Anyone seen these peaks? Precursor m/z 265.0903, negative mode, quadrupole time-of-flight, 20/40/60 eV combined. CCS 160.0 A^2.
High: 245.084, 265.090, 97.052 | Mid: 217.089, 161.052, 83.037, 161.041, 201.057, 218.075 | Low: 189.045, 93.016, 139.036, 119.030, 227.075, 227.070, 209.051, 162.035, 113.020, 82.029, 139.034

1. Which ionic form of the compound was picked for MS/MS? [M-H]-
2. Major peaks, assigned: 245.084 C12H10FN4O-, 217.089 C11H10FN4-, 201.057 C10H6FN4-, 139.036 C8H5F2-, 97.052 C3H5N4-, 83.037 C2H3N4-
3. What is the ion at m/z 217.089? C11H10FN4-
4. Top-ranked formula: C12H12F2N4O
5. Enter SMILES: Cn1cnnc1NC(=O)CCc1cc(F)ccc1F
